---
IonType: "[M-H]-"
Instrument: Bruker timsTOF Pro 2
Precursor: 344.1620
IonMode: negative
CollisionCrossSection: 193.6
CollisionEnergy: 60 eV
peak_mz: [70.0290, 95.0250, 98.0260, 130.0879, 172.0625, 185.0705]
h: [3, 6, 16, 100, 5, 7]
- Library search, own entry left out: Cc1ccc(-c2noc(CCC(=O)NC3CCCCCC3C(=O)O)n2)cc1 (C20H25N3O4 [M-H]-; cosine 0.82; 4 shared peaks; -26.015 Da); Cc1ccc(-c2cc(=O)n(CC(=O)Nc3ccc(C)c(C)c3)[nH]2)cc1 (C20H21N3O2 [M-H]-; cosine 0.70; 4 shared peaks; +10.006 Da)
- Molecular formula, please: C18H23N3O4
- Key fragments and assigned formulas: 185.0705 C11H9N2O-; 130.0879 C6H12NO2-; 98.0260 C4H4NO2-; 95.0250 C4H3N2O-
- Assign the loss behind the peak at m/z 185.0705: C7H13NO3
- Proposed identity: 3,3-dimethyl-2-{3-[3-(4-methylphenyl)-1,2,4-oxadiazol-5-yl]propanamido}butanoic acid
- Structure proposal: Cc1ccc(-c2noc(CCC(=O)NC(C(=O)O)C(C)(C)C)n2)cc1
